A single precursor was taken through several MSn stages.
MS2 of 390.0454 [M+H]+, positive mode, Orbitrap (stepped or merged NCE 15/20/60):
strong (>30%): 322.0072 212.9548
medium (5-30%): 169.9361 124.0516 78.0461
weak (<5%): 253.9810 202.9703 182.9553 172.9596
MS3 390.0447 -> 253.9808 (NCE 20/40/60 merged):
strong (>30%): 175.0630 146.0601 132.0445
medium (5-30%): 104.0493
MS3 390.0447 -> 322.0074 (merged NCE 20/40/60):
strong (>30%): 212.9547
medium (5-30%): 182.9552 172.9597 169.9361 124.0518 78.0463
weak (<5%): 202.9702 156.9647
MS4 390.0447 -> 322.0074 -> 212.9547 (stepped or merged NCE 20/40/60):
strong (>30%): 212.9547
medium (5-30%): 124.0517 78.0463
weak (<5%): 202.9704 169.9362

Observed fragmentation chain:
C17H17BrN3O3+ -(C7H8N2O)-> C10H9BrNO2+
C17H17BrN3O3+ -(C3H4N2)-> C14H13BrNO3+ -(C6H7NO)-> C8H6BrO2+
Formula: C17H16BrN3O3
Smiles: COc1ccc(Br)c(C(=O)NCC(c2ccco2)n2cccn2)c1
